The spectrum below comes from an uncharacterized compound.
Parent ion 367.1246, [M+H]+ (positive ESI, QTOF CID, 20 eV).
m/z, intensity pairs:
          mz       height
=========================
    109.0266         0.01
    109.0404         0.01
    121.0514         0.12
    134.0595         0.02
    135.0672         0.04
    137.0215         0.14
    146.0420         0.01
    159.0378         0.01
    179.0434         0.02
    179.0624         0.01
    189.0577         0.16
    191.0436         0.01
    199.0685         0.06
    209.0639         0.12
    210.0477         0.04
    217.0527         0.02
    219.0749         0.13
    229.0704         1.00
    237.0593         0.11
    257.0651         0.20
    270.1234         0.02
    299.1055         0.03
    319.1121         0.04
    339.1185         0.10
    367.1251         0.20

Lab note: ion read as [M+H]+, so M = 367.1246 - 1.0073 = 366.1173 Da.
10 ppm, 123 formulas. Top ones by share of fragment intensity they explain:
C16H17ClF2N6 +0.5 ppm, 98%
C21H16F2N2O2 -1.8 ppm, 100%
C14H13F3N8O +2.4 ppm, 100%
C16H19FN4O3S +3.1 ppm, 98%
While C14H13F3N8O and C21H16F2N2O2 explain an equal share of the peaks, the assignment goes to C14H13F3N8O (+2.4 ppm, RDBE 11).
Fragment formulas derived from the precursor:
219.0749 C9H10F3N2O+, loss of C5H4N6
210.0477 C9H6F2N3O+, loss of C5H8FN5
199.0685 C9H9F2N2O+, loss of C5H5FN6
The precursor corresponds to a C14H13F3N8O species with structure FC(F)(F)C1(c2nc(C3CC3)no2)CCN(c2nccn3nnnc23)C1.
